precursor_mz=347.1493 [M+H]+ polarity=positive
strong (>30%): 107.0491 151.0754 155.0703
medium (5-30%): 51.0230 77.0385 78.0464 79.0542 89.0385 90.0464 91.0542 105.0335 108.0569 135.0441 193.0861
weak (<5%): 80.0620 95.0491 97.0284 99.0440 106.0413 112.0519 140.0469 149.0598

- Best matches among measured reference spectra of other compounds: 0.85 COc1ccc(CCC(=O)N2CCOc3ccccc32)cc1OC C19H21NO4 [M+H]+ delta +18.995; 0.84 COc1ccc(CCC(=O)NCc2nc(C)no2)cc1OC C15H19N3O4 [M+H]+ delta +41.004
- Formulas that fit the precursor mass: C15H19ClN8 (-0.3 ppm), C12H22N6O4S (-0.9 ppm), C19H22O6 (+1.1 ppm), C12H28ClFN4S2 (-2.2 ppm), C11H26N2O8S (+3.0 ppm); 37 CHNOPSFCl formulas within 5 ppm
- Give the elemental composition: C19H22O6
- The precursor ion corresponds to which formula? C19H23O6+
- Which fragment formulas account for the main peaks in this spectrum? 193.0861 C11H13O3+, 155.0703 C8H11O3+, 151.0754 C9H11O2+, 135.0441 C8H7O2+, 108.0569 C7H8O+, 107.0491 C7H7O+, 105.0335 C7H5O+, 79.0542 C6H7+
- Chemical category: Phenylpropanoids and polyketides > Linear 1,3-diarylpropanoids > Chalcones and dihydrochalcones
- How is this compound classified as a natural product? Shikimates and Phenylpropanoids > Flavonoids > Chalcones
- Structure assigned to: 3-(3,4-dimethoxyphenyl)-1-(2-hydroxy-4,6-dimethoxyphenyl)propan-1-one
- What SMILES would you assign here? COc1cc(O)c(C(=O)CCc2ccc(OC)c(OC)c2)c(OC)c1
- Reported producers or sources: Garcinia nervosa
- Instrument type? Orbitrap ID-X, MSn scans merged into one pseudo-MS2
- CE: merged NCE 15/20/40/60
